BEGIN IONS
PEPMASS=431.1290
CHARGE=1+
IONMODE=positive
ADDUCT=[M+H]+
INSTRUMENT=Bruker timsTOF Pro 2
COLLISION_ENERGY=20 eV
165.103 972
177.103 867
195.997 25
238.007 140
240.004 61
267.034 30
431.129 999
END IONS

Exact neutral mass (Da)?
430.1208
Assign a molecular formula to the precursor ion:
C21H21ClFN4O3+
Fragment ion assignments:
238.007 C11H6ClFNO2+
How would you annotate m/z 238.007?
C11H6ClFNO2+
Which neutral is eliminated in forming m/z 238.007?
C10H15N3O
Based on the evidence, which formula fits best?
C21H20ClFN4O3
What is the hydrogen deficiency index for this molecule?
13
What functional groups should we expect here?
amide, aniline nitrogen, benzene ring, pyridine, morpholine, aryl fluoride, aryl chloride
Proposed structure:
Cc1onc(-c2c(F)cccc2Cl)c1C(=O)NCc1cccnc1N1CCOCC1
